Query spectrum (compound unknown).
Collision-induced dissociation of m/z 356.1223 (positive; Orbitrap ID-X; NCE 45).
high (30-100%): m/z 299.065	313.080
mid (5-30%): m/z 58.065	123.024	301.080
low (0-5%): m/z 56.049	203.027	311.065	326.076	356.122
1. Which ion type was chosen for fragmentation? [M+H]+
2. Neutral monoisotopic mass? 355.1155
3. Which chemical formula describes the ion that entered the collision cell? C19H19FN3OS+
4. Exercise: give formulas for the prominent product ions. 313.080 C17H14FN2OS+, 299.065 C16H12FN2OS+, 58.065 C3H8N+
5. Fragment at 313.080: C17H14FN2OS+
6. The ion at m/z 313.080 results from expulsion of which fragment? C2H5N
7. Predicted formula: C19H18FN3OS
8. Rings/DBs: 12
9. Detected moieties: ketone, tertiary amine, benzene ring, pyridine, thiophene, aryl fluoride
10. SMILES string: CCN1CCc2nc3sc(C(=O)c4ccc(F)cc4)c(N)c3cc2C1
